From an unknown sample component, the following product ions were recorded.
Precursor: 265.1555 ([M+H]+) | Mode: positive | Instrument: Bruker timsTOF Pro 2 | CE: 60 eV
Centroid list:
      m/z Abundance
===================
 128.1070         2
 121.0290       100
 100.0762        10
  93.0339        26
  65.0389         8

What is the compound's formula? C14H20N2O3
Give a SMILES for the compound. O=C(NCCCN1CCOCC1)c1ccccc1O
